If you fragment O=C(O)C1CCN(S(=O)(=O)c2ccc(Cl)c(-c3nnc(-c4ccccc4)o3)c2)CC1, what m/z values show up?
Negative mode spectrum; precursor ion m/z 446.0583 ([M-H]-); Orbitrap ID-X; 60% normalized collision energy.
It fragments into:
dominant: 64.9696 [HO2S-] / 273.0426 / 283.0301
intermediate: 63.9618 [O2S-] / 151.0062 [C7H4ClN2-] / 199.9572 [C7H3ClNO2S-] / 214.9678 [C7H4ClN2O2S-] / 318.9942 [C14H8ClN2O3S-] / 334.0060 [C14H9ClN3O3S-]
